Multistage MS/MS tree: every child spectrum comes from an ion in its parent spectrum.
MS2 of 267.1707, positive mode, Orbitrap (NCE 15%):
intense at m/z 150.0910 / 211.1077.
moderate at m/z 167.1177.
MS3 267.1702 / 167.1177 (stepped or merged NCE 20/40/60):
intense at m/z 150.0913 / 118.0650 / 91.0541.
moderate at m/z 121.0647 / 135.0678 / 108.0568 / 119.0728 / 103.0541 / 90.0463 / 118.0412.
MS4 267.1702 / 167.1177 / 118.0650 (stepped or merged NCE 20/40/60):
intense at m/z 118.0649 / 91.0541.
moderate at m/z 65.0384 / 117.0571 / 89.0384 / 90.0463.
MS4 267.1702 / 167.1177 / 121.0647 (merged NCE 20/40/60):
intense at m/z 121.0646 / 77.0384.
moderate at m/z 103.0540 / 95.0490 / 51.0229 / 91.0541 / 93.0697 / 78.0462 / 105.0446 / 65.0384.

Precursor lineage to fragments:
C14H23N2O3+, minus C5H8O2 gives C9H15N2O+, minus CH7NO gives C8H8N+
C14H23N2O3+, minus C5H8O2 gives C9H15N2O+, minus CH6N2 gives C8H9O+
Adduct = [M+H]+
Formula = C14H22N2O3
Smiles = COc1ccccc1C(CN)NC(=O)OC(C)(C)C
